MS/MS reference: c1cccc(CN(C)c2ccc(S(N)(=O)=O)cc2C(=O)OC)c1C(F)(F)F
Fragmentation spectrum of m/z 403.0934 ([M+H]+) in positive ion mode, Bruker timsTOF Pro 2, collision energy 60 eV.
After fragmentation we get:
ions:
  104.050: 37
  109.045: 555  # C7H6F+
  118.065: 42  # C8H8N+
  119.029: 47  # C8H4F+
  120.045: 36
  121.052: 36
  132.045: 50  # C8H6NO+
  139.036: 48
  146.061: 66
  148.040: 126
  149.048: 93
  159.042: 1000  # C8H6F3+
  164.071: 54
  167.086: 40
  168.012: 34  # C7H6NO2S+
  183.023: 59
  184.031: 64
  211.018: 67
  262.084: 100  # C15H11F3N+
  263.090: 53
Ion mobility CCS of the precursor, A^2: 184.5
